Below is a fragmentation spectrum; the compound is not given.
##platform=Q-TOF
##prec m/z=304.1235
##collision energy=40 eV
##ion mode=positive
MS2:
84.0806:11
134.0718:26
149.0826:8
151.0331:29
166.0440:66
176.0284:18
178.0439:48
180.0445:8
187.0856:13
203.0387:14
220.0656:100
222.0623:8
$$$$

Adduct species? [M+H]+
Elemental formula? C14H17N5OS
Molecule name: 3-{[(5-butyl-1,2,4-oxadiazol-3-yl)methyl]sulfanyl}-5,6-dimethylpyridazine-4-carbonitrile
Connectivity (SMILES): CCCCc1nc(CSc2nnc(C)c(C)c2C#N)no1
